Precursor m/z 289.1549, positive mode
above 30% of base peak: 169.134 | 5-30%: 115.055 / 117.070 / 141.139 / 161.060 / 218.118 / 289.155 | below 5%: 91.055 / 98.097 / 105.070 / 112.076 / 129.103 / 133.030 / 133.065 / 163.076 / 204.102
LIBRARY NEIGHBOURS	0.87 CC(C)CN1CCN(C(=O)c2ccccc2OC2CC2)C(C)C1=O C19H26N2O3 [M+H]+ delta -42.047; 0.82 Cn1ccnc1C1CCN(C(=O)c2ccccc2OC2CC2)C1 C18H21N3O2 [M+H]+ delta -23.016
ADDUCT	[M+H]+
NEUTRAL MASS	288.1474
CANDIDATE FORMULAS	C16H20N2O3 (+0.8 ppm), C13H24ClF3O (+2.9 ppm), C12H24F3O2P (+3.5 ppm), C11H21ClN6O (+3.8 ppm), C14H19F3N2O (+9.3 ppm); 20 CHNOPSFCl formulas within 10 ppm
FORMULA	C16H20N2O3
FRAGMENTS	218.118 C13H16NO2+; 204.102 C12H14NO2+; 161.060 C10H9O2+; 117.070 C9H9+; 115.055 C9H7+
SMILES	CC1C(=O)N(C)CCN1C(=O)c1ccccc1OC1CC1
INSTRUMENT	Bruker timsTOF Pro 2
COLLISION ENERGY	20 eV
CCS	166.4
